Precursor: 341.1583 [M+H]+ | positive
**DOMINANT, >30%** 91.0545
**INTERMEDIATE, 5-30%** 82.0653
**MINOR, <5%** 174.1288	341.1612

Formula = C16H19F3N4O
Smiles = Cn1c(C(F)(F)F)nn(C2CCN(Cc3ccccc3)CC2)c1=O
Name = 1-(1-benzylpiperidin-4-yl)-4-methyl-3-(trifluoromethyl)-4,5-dihydro-1H-1,2,4-triazol-5-one
Instrument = Orbitrap ID-X
Collision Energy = NCE 45%
